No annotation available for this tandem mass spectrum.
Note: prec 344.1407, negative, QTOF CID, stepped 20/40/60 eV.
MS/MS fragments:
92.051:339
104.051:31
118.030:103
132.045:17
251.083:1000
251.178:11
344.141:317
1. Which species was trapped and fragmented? [M-H]-
2. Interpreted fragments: 251.083 C15H11N2O2-, 118.030 C7H4NO-, 92.051 C6H6N-
3. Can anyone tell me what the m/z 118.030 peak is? C7H4NO-
4. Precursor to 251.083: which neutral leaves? C6H7N
5. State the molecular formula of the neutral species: C21H19N3O2
6. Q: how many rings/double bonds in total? 14
7. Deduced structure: O=C(Cc1cccnc1)Nc1cccc(C(=O)NCc2ccccc2)c1
